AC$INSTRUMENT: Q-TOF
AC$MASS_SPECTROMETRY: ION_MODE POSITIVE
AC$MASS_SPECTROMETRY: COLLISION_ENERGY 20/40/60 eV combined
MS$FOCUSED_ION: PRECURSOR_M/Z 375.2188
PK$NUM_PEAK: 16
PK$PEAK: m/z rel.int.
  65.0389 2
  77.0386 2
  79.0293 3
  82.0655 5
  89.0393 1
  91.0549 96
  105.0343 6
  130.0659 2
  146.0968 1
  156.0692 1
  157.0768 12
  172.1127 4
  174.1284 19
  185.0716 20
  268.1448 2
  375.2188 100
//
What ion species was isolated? [M+H]+
Provide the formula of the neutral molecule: C23H26N4O
Which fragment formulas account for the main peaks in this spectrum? 185.0716 C11H9N2O+; 174.1284 C12H16N+; 157.0768 C10H9N2+; 105.0343 C7H5O+; 91.0549 C7H7+
Q: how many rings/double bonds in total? 13
Structure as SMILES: O=C(NC1CCN(Cc2ccccc2)CC1)c1ccc(Cn2cccn2)cc1
